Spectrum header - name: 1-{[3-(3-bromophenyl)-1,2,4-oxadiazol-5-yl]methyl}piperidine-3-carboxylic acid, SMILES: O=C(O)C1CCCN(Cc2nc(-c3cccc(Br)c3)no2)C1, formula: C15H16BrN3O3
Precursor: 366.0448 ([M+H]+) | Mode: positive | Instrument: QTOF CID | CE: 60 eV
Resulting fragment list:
dominant (over 30%) | 99.044 [C5H7O2+] / 142.087 [C7H12NO2+]
intermediate (5 to 30%) | 96.081 [C6H10N+] / 114.092 [C6H12NO+]
minor (up to 5%) | 81.034 [C5H5O+] / 84.081 [C5H10N+] / 124.076 [C7H10NO+]
